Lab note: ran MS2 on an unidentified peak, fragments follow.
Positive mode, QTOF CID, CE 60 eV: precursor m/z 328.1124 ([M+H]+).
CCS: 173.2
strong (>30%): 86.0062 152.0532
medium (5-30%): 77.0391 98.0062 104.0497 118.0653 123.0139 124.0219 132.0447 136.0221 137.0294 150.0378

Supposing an [M+H]+ ion, M works out to 328.1124 - 1.0073 = 327.1051 Da.
Accurate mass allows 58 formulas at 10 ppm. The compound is C17H17N3O2S (+3.0 ppm, 11 rings plus double bonds).
Assigned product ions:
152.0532 C8H10NS+, loss of C9H8N2O2
150.0378 C8H8NS+, loss of C9H10N2O2
124.0219 C6H6NS+, loss of C11H12N2O2
98.0062 C4H4NS+, loss of C13H14N2O2
86.0062 C3H4NS+, loss of C14H14N2O2
Fragment-to-structure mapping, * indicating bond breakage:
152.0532 *C1(c2nccs2)CCCC1
150.0378 *C1(c2nccs2)CCCC1
86.0062 *c1nccs1
So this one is 2-(1,2-benzoxazol-3-yl)-N-[1-(1,3-thiazol-2-yl)cyclopentyl]acetamide, C17H17N3O2S, with SMILES O=C(Cc1noc2ccccc12)NC1(c2nccs2)CCCC1.
